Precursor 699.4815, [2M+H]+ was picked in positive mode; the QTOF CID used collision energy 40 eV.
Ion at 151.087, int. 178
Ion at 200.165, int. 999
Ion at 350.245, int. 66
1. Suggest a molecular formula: C19H31N3O3
2. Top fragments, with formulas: 350.245 C19H32N3O3+, 200.165 C11H22NO2+, 151.087 C8H11N2O+
3. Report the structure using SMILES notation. CN(C)C(=O)c1ccc(CNC(C2CCOCC2)C2(CO)CCC2)[nH]1
